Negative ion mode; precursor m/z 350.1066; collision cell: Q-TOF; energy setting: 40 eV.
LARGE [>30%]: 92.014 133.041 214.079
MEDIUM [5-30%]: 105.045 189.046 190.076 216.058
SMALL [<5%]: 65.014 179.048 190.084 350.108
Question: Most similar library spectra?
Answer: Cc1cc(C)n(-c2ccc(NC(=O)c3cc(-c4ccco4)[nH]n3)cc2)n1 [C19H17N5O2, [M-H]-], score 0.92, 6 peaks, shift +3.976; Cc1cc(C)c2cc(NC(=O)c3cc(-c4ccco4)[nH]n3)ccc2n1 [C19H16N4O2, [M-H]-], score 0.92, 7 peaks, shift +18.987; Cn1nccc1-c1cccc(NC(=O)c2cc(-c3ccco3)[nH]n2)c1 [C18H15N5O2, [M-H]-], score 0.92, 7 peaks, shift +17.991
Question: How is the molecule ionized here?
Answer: [M-H]-
Question: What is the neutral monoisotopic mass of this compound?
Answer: 351.1132
Question: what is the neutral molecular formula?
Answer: C18H14FN5O2
Question: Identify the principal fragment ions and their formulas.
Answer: 216.058 C11H7FN3O-, 133.041 C7H5N2O-, 105.045 C6H5N2-
Question: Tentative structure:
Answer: Cc1cnn(-c2ccc(NC(=O)c3cc(-c4ccco4)[nH]n3)cc2F)c1
